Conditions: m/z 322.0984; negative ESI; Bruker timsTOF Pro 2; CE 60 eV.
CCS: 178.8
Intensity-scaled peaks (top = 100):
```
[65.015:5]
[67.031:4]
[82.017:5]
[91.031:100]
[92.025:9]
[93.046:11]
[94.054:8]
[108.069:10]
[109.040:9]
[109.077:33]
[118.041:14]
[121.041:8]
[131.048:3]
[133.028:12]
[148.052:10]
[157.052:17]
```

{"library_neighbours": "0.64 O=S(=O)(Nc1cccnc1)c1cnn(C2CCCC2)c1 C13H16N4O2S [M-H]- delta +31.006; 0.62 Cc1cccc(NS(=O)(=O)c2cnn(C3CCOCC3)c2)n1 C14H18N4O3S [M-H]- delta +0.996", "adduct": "[M-H]-", "candidate_formulas": "C13H17N5O3S (+1.4 ppm), C12H22ClN3O3S (-4.2 ppm), C12H20Cl2FN5 (-7.1 ppm); 55 CHNOPSFCl formulas within 10 ppm", "formula": "C13H17N5O3S", "fragments": "118.041 C6H4N3-; 109.077 C6H9N2-; 108.069 C6H8N2-; 93.046 C5H5N2-; 91.031 C5H3N2-", "name": "N-methyl-2-[1-(propan-2-yl)-1H-imidazole-4-sulfonamido]pyridine-3-carboxamide", "smiles": "CNC(=O)c1cccnc1NS(=O)(=O)c1cn(C(C)C)cn1"}
